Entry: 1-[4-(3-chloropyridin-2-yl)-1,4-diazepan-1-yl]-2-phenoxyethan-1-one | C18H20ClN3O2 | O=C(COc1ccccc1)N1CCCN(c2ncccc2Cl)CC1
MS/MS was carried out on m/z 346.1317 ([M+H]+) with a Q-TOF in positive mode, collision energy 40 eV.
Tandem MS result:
>30%: 99.0691 [C5H9NO+]; 107.0501 [C7H7O+]; 141.0224 [C6H6ClN2+]; 155.0382 [C7H8ClN2+]; 167.0381 [C8H8ClN2+]; 169.0536 [C8H10ClN2+]; 181.0538 [C9H10ClN2+]
5-30%: 77.0401 [C6H5+]; 79.0557 [C6H7+]; 96.0818 [C6H10N+]; 111.9963 [C5H3ClN+]; 124.0766 [C7H10NO+]; 153.0227 [C7H6ClN2+]; 175.0876; 178.0873 [C10H12NO2+]; 179.0379 [C9H8ClN2+]; 192.1031 [C11H14NO2+]; 210.0807 [C10H13ClN3+]; 212.0958 [C10H15ClN3+]; 218.1296 [C12H16N3O+]
